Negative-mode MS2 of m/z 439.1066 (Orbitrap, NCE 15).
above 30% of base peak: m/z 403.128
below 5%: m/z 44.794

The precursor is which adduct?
[M+Cl]-
Which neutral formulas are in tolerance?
C23H20N2O5 (-0.1 ppm), C16H34ClO3PS2 (-0.9 ppm), C12H22ClN10O2P (+4.6 ppm); 84 CHNOPSFCl formulas within 5 ppm
Empirical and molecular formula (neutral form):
C23H20N2O5
Which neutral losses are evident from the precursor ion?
ClH (hydrogen chloride) to 403.128
Any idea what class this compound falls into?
Organic acids and derivatives > Carboxylic acids and derivatives > Amino acids, peptides, and analogues
Report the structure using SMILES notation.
c1(O)ccc(CC(NC(=O)c2ccccc2)C(=O)Nc2ccc(C(=O)O)cc2)cc1
Which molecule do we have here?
bentiromide
